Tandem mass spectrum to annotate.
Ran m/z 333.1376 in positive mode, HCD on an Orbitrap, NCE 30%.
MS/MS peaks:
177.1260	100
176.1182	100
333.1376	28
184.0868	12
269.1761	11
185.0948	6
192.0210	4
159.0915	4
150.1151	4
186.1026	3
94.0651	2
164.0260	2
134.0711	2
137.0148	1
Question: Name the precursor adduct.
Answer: [M+H]+
Question: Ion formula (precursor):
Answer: C16H21N4O2S+
Question: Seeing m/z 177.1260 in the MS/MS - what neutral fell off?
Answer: C6H6NO2S
Question: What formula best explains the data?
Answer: C16H20N4O2S
Question: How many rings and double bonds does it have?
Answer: 9
Question: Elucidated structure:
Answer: Cc1ccc(S(=O)(=O)Nc2ccc(N3CCCCC3)nc2)cn1
